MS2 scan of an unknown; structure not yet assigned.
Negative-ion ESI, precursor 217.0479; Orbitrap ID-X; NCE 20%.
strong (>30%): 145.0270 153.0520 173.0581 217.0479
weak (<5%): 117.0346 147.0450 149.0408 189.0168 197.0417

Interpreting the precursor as [M-H]- gives M = 217.0479 + 1.0073, i.e. 218.0552 Da.
5 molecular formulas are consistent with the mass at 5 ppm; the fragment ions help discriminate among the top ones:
C8H6N6O2 -0.2 ppm, 76%
C10H9F3O2 -1.3 ppm, 100%
C13H8F2O +3.9 ppm, 25%
Anyone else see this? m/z 153.0520 fits C9H7F2- from C10H9F3O2 but nothing from C8H6N6O2.
The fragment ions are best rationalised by C10H9F3O2 (delta -1.3 ppm, RDBE 5).
Assign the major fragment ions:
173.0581 C9H8F3-, loss of carbon dioxide (CO2)
153.0520 C9H7F2-, loss of CHFO2
145.0270 C7H4F3-, loss of C3H4O2
Answer: C10H9F3O2, O=C(O)CCc1ccc(C(F)(F)F)cc1
